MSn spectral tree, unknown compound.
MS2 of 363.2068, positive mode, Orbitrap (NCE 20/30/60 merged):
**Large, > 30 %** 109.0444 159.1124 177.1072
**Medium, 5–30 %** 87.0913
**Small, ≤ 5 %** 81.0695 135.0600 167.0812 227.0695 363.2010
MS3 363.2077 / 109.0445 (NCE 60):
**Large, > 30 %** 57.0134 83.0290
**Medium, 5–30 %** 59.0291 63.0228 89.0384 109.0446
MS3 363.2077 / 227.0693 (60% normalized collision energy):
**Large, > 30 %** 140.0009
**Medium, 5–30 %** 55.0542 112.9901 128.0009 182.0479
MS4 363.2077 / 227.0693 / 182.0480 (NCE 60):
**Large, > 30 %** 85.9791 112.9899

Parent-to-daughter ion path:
C20H28FN2O3+, minus C13H22N2O3 gives C7H6F+
{"adduct": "[M+H]+", "formula": "C20H27FN2O3", "smiles": "N1(C(=O)C2(c3ccc(F)cc3)CCCCC2)CCN(C(=O)C(C)O)CC1"}
